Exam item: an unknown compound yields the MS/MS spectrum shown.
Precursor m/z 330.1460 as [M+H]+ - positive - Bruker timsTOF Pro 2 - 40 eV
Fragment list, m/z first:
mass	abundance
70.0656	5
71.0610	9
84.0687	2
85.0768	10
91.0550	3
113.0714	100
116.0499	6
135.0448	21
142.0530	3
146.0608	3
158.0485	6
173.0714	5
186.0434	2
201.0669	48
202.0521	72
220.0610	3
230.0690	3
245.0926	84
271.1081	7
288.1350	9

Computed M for [M+H]+: 330.1460 - 1.0073 = 329.1387
Filtering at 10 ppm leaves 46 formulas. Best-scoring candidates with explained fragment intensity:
C10H19N9O2S +1.5 ppm, 73%
C17H19N3O4 +3.5 ppm, 82%
C10H16FN9O3 +8.2 ppm, 81%
Given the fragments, C17H19N3O4 is the most plausible formula (+3.5 ppm; RDBE 10).
Fragment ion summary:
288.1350 C15H18N3O3+, loss of ketene (C2H2O)
271.1081 C15H15N2O3+, loss of C2H5NO
245.0926 C13H13N2O3+, loss of C4H7NO
202.0521 C11H8NO3+, loss of C6H12N2O
201.0669 C11H9N2O2+, loss of C6H11NO2
158.0485 C9H6N2O+, loss of C8H14NO3
113.0714 C5H9N2O+, loss of C12H11NO3
85.0768 C4H9N2+, loss of C13H11NO4
71.0610 C3H7N2+, loss of C14H13NO4
Answer: 1-{4-[5-(2-methoxyphenyl)-1,2-oxazole-3-carbonyl]piperazin-1-yl}ethan-1-one; C17H19N3O4; COc1ccccc1-c1cc(C(=O)N2CCN(C(C)=O)CC2)no1
